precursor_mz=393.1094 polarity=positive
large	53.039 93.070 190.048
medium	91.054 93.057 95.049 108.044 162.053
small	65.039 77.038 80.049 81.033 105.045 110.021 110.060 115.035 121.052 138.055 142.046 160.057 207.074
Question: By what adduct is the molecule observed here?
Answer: [M+H]+
Question: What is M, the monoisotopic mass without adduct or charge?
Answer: 392.1018
Question: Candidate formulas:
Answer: C16H19F3N2O4S (+0.9 ppm), C15H17F4N4O2P (-1.0 ppm), C14H30ClO4PS2 (+2.4 ppm), C13H27Cl2FN4S2 (-4.3 ppm), C21H17ClN4O2 (-4.8 ppm); 93 CHNOPSFCl formulas within 5 ppm
Question: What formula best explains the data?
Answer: C16H19F3N2O4S
Question: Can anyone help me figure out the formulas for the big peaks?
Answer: 190.048 C8H7F3NO+, 93.070 C7H9+, 53.039 C4H5+
Question: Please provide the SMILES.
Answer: O=C(NCc1ccc(OCC(F)(F)F)nc1)C1CC12CCS(=O)(=O)CC2
Question: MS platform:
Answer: Orbitrap ID-X
Question: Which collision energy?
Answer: NCE 60%
